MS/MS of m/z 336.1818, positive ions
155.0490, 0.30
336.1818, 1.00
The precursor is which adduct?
[M+H]+
What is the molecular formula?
C19H21N5O
Which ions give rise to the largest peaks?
155.0490 C11H7O+
RDBE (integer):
12
Compound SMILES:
c1(N2CCN(C(=O)c3cccc4ccccc34)CC2)nnc(C)n1C
Instrument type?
Orbitrap ID-X
Collision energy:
NCE 15%
